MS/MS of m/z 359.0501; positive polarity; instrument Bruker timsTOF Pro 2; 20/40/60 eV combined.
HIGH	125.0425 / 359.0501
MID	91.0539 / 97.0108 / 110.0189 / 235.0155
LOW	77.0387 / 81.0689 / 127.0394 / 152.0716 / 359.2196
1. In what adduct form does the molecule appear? [M+Na]+
2. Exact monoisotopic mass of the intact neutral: 336.0602
3. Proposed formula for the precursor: C15H16N2NaO3S2+
4. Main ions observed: 235.0155 C8H8N2NaO3S+, 125.0425 C7H9S+, 97.0108 C5H5S+
5. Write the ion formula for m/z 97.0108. C5H5S+
6. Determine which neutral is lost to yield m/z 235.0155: C7H8S
7. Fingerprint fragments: 77.0387 = phenyl
8. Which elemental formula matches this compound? C15H16N2O3S2
9. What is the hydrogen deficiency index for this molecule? 9
10. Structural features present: sulfonamide, benzene ring, thiophene
11. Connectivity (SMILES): CCc1ccsc1CNS(=O)(=O)Cc1noc2ccccc12
